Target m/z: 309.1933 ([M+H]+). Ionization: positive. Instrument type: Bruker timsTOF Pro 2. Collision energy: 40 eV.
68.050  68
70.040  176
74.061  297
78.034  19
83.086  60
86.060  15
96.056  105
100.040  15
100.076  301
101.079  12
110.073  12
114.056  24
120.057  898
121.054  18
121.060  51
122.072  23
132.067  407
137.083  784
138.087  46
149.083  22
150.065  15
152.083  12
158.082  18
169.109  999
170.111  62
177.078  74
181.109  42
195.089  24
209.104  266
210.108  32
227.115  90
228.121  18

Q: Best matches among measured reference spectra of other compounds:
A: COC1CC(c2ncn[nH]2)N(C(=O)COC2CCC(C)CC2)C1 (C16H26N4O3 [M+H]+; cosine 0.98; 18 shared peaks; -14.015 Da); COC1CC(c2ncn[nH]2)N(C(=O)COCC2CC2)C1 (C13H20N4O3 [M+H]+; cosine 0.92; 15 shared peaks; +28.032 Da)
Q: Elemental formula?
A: C15H24N4O3
Q: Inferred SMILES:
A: COC1CC(c2ncn[nH]2)N(C(=O)COC2CCCCC2)C1
